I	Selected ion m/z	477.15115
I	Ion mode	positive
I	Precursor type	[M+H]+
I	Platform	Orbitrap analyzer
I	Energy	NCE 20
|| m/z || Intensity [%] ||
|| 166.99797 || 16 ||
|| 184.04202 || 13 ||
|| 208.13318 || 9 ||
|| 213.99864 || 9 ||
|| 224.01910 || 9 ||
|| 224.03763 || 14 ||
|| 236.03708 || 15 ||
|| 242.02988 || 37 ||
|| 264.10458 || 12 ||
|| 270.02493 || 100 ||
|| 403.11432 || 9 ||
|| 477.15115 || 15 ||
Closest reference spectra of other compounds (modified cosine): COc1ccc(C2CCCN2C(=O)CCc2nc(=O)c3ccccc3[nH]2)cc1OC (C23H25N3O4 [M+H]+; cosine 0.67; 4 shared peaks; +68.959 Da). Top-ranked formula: C23H28N2O5S2. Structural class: Amino acids, peptides, and analogues. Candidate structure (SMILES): CCOC(=O)C(CCc1ccccc1)NC1CSC(c2cccs2)CN(CC(=O)O)C1=O. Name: Temocapril.
